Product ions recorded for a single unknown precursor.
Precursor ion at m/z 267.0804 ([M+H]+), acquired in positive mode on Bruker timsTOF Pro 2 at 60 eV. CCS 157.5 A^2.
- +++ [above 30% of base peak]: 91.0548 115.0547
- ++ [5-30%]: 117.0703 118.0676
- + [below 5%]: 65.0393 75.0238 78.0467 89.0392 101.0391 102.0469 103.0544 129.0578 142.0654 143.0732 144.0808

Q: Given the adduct [M+H]+, what is the neutral mass? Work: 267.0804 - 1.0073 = 266.0731 Da.
32 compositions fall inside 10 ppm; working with C12H14N2O3S (+2.3 ppm; RDBE 7).
Formulas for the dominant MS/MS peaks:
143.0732 C10H9N+, loss of C2H6NO3S
91.0548 C7H7+, loss of C5H8N2O3S
Substructures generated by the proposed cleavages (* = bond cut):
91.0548 *c1ccc(C)cc1
Conclusion: N-{[2-(4-methylphenyl)-1,3-oxazol-4-yl]methyl}methanesulfonamide, C12H14N2O3S, Cc1ccc(-c2nc(CNS(C)(=O)=O)co2)cc1.
